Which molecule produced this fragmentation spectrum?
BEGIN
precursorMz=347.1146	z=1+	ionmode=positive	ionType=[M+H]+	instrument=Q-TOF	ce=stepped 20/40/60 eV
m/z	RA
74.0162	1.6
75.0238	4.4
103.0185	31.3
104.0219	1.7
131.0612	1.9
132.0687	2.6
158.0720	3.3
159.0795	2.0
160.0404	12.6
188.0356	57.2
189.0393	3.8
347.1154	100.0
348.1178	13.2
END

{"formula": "C19H14N4O3", "smiles": "c1cc(C(=O)N2CCn3c2nc2ccccc23)cc2c1C(=O)N(C)C2=O"}
